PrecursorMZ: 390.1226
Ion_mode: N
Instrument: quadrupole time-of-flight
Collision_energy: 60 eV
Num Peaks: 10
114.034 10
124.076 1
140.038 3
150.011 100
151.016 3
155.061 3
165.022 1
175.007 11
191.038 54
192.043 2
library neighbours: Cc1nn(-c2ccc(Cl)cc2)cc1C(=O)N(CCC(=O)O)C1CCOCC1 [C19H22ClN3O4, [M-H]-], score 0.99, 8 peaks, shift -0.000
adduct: [M-H]-
formula: C19H22ClN3O4
fragments: 191.038 C10H8ClN2-; 175.007 C9H4ClN2-
smiles: Cc1nn(-c2ccc(Cl)cc2)cc1C(=O)N(CCC(=O)O)CC1CCCO1
